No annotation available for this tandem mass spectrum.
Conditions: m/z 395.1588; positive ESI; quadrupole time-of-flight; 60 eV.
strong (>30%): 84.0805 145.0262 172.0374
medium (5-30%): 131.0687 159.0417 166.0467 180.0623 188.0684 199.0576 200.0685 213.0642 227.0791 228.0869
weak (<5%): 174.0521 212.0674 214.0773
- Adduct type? [M+H]+
- Give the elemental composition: C20H21F3N2O3
- Translate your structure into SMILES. O=C(O)c1ccccc1OCCN1CCN(c2cccc(C(F)(F)F)c2)CC1
